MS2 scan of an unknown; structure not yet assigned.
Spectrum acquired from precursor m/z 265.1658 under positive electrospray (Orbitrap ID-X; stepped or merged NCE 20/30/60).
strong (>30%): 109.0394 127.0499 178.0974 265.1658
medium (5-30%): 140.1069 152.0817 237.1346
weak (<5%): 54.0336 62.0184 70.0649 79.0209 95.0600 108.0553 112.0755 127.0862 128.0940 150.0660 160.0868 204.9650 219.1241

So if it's [M+H]+, the molecule itself is 265.1658 - 1.0073 = 264.1585 Da.
Formula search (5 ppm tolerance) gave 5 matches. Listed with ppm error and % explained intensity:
C13H20N4O2 -0.4 ppm, 98%
C8H21ClN8 +2.9 ppm, 27%
C10H21FN4O3 -4.7 ppm, 15%
The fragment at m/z 140.1069 argues against C8H21ClN8, since only C13H20N4O2 gives a fit, namely C8H14NO+.
Of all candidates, C13H20N4O2 explains the product ions best (-0.4 ppm, RDBE 6).
My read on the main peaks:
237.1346 C11H17N4O2+, loss of ethylene (C2H4)
178.0974 C9H12N3O+, loss of morpholine (C4H9NO)
152.0817 C7H10N3O+, loss of C6H11NO
140.1069 C8H14NO+, loss of C5H7N3O
109.0394 C5H5N2O+, loss of C8H16N2O
Candidate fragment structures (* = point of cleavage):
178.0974 *C1CCN(C(=O)c2ccn(C)n2)C1
140.1069 *CCC(C*)N1CCOCC1
109.0394 *C(=O)c1ccn(C)n1
Record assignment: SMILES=Cn1ccc(C(=O)N2CCC(N3CCOCC3)C2)n1; formula=C13H20N4O2
Be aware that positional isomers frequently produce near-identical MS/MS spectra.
